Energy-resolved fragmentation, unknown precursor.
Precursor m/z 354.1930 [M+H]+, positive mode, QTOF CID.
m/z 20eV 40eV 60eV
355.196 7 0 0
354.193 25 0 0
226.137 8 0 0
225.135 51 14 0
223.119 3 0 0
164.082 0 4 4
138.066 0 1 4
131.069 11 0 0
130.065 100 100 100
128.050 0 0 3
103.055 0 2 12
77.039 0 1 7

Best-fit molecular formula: C19H23N5O2
Best-matching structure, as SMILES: Cn1ccnc(NCC2CN(Cc3cccc4cc[nH]c34)CCO2)c1=O
